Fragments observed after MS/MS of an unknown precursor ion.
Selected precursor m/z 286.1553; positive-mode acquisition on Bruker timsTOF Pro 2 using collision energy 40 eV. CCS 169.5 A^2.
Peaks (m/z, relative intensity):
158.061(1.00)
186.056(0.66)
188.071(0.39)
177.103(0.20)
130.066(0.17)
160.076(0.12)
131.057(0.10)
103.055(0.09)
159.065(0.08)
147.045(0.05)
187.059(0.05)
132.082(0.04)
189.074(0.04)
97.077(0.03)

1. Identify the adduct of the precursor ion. [M+H]+
2. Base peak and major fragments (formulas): 188.071 C11H10NO2+; 186.056 C11H8NO2+; 158.061 C10H8NO+
3. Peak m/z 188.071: C11H10NO2+
4. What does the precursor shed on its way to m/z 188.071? C5H10N2
5. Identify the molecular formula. C16H19N3O2
6. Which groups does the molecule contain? amide, tertiary amine, pyridine, piperazine, furan
7. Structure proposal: Cc1nc(-c2ccco2)ccc1C(=O)N1CCN(C)CC1
